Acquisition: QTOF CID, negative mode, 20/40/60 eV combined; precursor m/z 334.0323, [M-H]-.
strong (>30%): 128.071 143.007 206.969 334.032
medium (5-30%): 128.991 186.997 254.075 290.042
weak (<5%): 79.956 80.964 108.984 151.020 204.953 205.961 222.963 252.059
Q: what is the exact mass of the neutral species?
335.0394
Parent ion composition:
C13H14ClFNO4S-
MS2 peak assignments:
206.969 C7H5ClFO2S-, 143.007 C7H5ClF-, 128.071 C6H10NO2-
Assignment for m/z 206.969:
C7H5ClFO2S-
Precursor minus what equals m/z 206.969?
C6H9NO2
Composition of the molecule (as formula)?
C13H15ClFNO4S
In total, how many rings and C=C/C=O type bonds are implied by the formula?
6
Functional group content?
carboxylic acid, sulfonamide, benzene ring, piperidine, aryl fluoride, aryl chloride
Inferred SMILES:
O=C(O)C1CCCCN1S(=O)(=O)Cc1ccc(Cl)c(F)c1
